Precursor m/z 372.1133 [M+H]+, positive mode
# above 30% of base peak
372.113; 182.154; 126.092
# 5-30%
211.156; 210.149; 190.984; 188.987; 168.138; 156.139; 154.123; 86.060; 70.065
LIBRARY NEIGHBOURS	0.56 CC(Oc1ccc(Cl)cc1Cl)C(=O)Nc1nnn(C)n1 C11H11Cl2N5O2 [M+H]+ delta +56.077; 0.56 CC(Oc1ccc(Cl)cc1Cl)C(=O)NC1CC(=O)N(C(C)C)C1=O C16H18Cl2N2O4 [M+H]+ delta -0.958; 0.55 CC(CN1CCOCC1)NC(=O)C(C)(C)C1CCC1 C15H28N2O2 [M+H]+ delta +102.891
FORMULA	C18H23Cl2NO3
FRAGMENTS	211.156 C12H21NO2+, 182.154 C11H20NO+, 156.139 C9H18NO+, 154.123 C9H16NO+, 126.092 C7H12NO+
DIAGNOSTIC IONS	70.065 = pyrrolinium (proline/pyrrolidine immonium)
NAME	2-(3,5-dichlorophenoxy)-1-[3-(oxan-4-yl)pyrrolidin-1-yl]propan-1-one
SMILES	CC(Oc1cc(Cl)cc(Cl)c1)C(=O)N1CCC(C2CCOCC2)C1
INSTRUMENT	Bruker timsTOF Pro 2
COLLISION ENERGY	stepped 20/40/60 eV
CCS	194.1
